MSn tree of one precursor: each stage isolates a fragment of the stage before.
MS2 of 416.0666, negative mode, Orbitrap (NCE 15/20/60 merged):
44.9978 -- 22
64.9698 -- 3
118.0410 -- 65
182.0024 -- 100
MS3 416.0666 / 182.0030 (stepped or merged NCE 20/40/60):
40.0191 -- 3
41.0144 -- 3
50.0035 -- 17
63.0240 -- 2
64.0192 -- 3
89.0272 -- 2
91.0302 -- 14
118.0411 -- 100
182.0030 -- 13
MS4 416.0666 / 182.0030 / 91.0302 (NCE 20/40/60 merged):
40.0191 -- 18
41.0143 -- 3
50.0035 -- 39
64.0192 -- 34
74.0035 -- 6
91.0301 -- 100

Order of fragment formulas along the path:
C17H14N5O6S-, minus C11H10N2O4 gives C6H4N3O2S-
Which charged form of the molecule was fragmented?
[M+HCOO]-
Based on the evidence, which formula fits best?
C16H13N5O4S
Structural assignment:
N#CCN(c1ccc2c(c1)OCCO2)S(=O)(=O)c1ccc2nncn2c1
Title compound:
N-(CYANOMETHYL)-N-(2,3-DIHYDRO-1,4-BENZODIOXIN-6-YL)-[1,2,4]TRIAZOLO[4,3-A]PYRIDINE-6-SULFONAMIDE
